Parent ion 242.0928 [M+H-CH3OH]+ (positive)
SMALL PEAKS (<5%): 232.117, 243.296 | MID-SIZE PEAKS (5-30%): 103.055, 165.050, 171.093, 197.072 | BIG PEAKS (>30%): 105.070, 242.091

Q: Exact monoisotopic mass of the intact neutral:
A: 273.1113
Q: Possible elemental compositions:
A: C14H15N3O3 (+1.5 ppm), C8H21Cl2N5O (-2.1 ppm), C9H15F4N3O2 (+6.2 ppm), C9H21FNO5P (-8.8 ppm); 24 CHNOPSFCl formulas within 10 ppm
Q: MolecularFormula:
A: C14H15N3O3
Q: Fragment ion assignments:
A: 197.072 C12H9N2O+; 105.070 C8H9+; 103.055 C8H7+
Q: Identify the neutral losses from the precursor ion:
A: CH3NO (formamide (or NH3 + CO)) to 197.072
Q: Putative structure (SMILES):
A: COC(=O)c1[nH]ncc1NC(=O)C(C)c1ccccc1
Q: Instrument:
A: Bruker timsTOF Pro 2
Q: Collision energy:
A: 20 eV
Q: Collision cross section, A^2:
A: 153.1
